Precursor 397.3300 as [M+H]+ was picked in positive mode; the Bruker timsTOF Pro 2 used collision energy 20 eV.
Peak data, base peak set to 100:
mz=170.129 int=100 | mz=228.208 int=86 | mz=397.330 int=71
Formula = C20H40N6O2
Smiles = CC(C)N1CCOC(CN2CCN(C(=O)NCC3CN(C)CCN3C)CC2)C1
